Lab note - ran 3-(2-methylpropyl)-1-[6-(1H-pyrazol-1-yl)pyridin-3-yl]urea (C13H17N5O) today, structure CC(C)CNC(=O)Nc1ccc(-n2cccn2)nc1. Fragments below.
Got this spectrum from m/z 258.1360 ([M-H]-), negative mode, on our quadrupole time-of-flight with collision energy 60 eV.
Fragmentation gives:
mz,intensity
65.014,8
107.049,100
118.041,53
157.053,17
158.059,99
159.071,12
Ion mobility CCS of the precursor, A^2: 166.1
